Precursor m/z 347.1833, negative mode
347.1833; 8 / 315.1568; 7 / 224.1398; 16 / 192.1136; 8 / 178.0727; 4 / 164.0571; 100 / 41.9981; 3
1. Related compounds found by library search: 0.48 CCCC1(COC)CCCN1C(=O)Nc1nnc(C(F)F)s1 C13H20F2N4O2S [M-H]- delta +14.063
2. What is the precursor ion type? [M-H]-
3. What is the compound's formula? C16H24N6O3
4. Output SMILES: COC(=O)C1CCN(CCCNc2nc3c(cnn3C)c(=O)[nH]2)CC1
5. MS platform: Orbitrap ID-X
6. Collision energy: 45% (normalized)
